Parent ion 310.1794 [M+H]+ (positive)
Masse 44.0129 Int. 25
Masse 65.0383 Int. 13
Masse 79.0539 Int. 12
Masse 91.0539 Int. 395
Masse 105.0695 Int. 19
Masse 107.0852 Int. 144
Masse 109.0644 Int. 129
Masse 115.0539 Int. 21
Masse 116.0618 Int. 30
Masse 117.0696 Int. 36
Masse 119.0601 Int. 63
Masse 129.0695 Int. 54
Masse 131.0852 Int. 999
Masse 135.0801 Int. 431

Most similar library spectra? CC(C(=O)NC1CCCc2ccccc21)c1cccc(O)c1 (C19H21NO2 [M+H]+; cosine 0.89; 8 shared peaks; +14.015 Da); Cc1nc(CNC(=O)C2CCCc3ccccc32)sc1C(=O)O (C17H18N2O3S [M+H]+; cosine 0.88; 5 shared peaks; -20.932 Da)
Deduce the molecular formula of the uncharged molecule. C20H23NO2
What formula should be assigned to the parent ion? C20H24NO2+
Inferred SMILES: Cc1cccc(OC(C)C(=O)NC2CCCc3ccccc32)c1
MS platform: Orbitrap ID-X
CE: 60% (normalized)
